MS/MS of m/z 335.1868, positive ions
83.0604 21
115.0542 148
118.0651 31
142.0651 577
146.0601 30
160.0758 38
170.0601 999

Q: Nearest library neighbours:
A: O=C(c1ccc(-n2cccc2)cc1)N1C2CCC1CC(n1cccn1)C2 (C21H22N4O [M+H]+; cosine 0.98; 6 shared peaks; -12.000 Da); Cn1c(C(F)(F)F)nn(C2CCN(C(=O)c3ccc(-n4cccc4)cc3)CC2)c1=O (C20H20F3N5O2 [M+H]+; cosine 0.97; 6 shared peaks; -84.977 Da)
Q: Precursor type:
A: [M+H]+
Q: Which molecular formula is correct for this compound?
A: C20H22N4O
Q: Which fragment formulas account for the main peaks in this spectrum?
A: 170.0601 C11H8NO+, 160.0758 C10H10NO+, 142.0651 C10H8N+, 118.0651 C8H8N+
Q: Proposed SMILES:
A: C1CC(c2cncn2C)CCN1C(=O)c1ccc(-n2cccc2)cc1
Q: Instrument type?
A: Orbitrap ID-X
Q: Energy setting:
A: NCE 60%
